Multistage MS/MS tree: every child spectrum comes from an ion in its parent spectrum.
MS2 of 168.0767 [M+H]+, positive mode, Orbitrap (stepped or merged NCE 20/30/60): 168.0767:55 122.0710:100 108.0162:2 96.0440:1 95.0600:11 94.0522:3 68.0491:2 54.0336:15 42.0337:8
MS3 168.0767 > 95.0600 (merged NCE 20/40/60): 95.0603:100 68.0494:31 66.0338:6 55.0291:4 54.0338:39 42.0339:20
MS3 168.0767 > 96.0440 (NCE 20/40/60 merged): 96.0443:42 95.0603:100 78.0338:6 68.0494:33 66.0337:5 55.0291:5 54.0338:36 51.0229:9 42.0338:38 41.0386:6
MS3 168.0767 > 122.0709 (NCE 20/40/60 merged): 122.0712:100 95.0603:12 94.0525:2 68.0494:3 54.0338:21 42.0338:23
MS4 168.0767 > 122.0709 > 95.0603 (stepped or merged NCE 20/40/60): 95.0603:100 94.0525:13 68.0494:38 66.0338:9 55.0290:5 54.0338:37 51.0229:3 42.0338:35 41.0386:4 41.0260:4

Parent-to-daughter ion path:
C7H10N3O2+ -(C2H3NO2)-> C5H7N2+
C7H10N3O2+ -(CH2O2)-> C6H8N3+ -(CHN)-> C5H7N2+
Which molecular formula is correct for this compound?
C7H9N3O2
Molecular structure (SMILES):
O=C(O)CNc1cc(C)ncn1
